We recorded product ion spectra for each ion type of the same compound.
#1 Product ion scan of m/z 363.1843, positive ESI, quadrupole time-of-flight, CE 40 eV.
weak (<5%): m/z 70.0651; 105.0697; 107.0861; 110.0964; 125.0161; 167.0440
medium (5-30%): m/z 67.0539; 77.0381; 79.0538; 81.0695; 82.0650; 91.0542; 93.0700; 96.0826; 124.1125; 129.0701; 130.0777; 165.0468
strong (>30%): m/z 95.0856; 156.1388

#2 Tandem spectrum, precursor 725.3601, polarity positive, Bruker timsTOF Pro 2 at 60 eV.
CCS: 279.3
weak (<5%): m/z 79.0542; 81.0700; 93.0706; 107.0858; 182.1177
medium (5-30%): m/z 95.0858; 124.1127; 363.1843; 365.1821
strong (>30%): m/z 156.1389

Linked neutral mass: 362.1770 from 363.1843 as [M+H]+; 362.1764 from 725.3601 as [2M+H]+
- what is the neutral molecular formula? C20H27ClN2O2
- Fragment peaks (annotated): from the [M+H]+ precursor, 156.1388 C9H18NO+; 130.0777 C10H10+; 124.1125 C8H14N+; 95.0856 C7H11+; 79.0538 C6H7+
- Molecular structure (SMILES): COCC1(C2CCC2)CN(C(=O)NC2CC(c3cccc(Cl)c3)C2)C1
